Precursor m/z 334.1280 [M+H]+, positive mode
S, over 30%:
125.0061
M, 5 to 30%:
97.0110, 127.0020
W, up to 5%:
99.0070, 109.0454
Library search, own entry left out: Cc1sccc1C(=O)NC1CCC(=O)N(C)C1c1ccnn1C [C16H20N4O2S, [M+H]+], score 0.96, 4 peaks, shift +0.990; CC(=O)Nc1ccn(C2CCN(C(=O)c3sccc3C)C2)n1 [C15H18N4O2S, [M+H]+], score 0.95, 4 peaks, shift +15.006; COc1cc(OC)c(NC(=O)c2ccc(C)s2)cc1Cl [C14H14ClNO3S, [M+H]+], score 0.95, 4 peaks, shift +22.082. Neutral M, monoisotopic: 333.1199. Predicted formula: C18H20FNO2S. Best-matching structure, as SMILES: Cc1ccsc1C(=O)NCC1(c2cccc(F)c2)CCOCC1. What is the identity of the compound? N-{[4-(3-fluorophenyl)oxan-4-yl]methyl}-3-methylthiophene-2-carboxamide. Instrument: Bruker timsTOF Pro 2. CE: 60 eV. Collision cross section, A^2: 174.4.
